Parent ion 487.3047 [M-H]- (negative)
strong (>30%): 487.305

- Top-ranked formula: C29H44O6
- Instrument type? Orbitrap ID-X
- Which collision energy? 20% (normalized)
